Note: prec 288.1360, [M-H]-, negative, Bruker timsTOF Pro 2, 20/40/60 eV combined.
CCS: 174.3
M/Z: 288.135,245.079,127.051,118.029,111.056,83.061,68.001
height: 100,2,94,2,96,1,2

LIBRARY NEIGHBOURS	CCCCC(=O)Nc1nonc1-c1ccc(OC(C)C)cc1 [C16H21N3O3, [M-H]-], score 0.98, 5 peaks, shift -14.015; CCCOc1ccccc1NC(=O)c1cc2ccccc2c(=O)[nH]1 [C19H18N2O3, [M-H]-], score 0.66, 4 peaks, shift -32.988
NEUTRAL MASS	289.1426
FORMULA	C15H19N3O3
SMILES	CC(C)Oc1ccc(-c2nonc2NC(=O)C(C)C)cc1
